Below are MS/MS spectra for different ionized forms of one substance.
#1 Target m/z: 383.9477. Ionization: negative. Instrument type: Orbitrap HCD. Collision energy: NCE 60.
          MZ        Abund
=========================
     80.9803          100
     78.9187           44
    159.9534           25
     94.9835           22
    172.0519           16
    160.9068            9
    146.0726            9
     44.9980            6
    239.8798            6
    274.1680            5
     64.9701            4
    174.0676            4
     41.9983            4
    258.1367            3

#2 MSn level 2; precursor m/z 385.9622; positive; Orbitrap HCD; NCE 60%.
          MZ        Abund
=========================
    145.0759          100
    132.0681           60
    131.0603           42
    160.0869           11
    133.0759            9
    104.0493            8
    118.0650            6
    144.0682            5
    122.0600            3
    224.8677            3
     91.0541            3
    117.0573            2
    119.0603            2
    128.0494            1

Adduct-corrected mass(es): 384.9550 from 383.9477 as [M-H]-, 384.9549 from 385.9622 as [M+H]+.
{"formula": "C13H12BrN3O2S2", "fragments": "from the [M-H]- precursor, 239.8798 C4H3BrNO2S2-, 160.9068 C4H2BrS-, 159.9534 C4H2NO2S2-, 80.9803 C4HS-, 78.9187 Br-", "smiles": "O=S(=O)(NCCc1c[nH]c2ncccc12)c1ccc(Br)s1", "name": "5-BROMO-N-(2-{1H-PYRROLO[2,3-B]PYRIDIN-3-YL}ETHYL)THIOPHENE-2-SULFONAMIDE"}
